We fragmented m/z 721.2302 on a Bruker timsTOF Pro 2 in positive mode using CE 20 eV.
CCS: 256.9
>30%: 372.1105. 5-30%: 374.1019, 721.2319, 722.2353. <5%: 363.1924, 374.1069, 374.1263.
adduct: [2M+Na]+
formula: C15H19N5O3S
